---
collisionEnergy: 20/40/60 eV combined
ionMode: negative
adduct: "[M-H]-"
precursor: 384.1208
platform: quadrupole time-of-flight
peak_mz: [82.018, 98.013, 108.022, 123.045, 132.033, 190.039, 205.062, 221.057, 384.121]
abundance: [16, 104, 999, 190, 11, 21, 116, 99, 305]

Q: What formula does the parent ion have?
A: C19H18N3O6-
Q: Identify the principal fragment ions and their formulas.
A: 205.062 C10H9N2O3-, 123.045 C7H7O2-, 108.022 C4H2N3O-
Q: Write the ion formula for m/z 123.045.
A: C7H7O2-
Q: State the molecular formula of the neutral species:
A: C19H19N3O6
Q: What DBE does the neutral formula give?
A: 12
Q: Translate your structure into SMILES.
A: COc1ccc(OCC(=O)Nc2nonc2-c2ccc(OC)c(OC)c2)cc1
